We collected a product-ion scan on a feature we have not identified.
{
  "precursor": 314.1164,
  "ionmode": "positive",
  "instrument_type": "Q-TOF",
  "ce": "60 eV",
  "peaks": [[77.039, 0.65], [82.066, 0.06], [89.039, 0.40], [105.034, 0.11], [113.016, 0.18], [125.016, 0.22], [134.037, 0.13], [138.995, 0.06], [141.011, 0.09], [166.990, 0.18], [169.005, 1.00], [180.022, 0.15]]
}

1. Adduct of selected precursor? [M+H]+
2. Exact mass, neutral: 313.1081
3. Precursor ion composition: C15H21ClNO4+
4. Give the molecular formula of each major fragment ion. 169.005 C8H6ClO2+; 125.016 C7H6Cl+; 113.016 C6H6Cl+; 89.039 C7H5+; 77.039 C6H5+
5. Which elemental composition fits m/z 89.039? C7H5+
6. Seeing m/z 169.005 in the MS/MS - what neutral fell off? C7H15NO2
7. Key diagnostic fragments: 125.016 = chlorobenzyl, 105.034 = benzoyl, 77.039 = phenyl
8. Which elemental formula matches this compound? C15H20ClNO4
9. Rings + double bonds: 6
10. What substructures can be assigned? carboxylic acid, methoxy, tertiary amine, benzene ring, pyrrolidine, aryl chloride
11. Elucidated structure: COCC1CC(OC)CN1Cc1c(Cl)cccc1C(=O)O
